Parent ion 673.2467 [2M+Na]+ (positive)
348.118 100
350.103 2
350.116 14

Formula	C15H23N3OS2
Instrument	Bruker timsTOF Pro 2
Collision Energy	20 eV
Ccs	259.5
